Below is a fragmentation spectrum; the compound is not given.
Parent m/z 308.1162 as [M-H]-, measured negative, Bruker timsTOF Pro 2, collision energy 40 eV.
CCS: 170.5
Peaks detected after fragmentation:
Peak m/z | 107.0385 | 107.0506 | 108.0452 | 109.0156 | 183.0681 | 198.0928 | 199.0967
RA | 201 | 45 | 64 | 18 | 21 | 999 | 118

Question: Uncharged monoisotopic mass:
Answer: 309.1226
Question: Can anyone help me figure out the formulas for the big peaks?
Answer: 198.0928 C13H12NO-, 107.0506 C7H7O-
Question: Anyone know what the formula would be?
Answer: C16H15N5O2
Question: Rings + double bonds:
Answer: 12
Question: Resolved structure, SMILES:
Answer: Cc1ccc(Oc2ccccc2NC(=O)Cn2cnnn2)cc1
